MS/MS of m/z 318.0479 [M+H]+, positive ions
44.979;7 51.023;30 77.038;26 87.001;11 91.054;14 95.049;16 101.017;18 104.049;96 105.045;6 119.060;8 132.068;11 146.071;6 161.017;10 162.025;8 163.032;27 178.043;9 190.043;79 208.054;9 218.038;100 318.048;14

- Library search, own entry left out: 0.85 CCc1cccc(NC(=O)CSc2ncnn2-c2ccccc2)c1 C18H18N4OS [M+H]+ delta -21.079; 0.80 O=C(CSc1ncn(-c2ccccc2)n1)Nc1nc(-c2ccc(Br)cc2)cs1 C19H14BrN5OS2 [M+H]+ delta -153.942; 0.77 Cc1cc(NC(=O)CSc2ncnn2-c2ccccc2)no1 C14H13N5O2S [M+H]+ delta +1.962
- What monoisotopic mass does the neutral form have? 317.0405
- Which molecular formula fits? C13H11N5OS2
- Any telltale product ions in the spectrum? 77.038 = phenyl
- Structural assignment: O=C(CSc1ncn(-c2ccccc2)n1)Nc1nccs1
- Which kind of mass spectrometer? Orbitrap ID-X, MSn scans merged into one pseudo-MS2
- Which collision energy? stepped or merged NCE 15/20/30/40/60
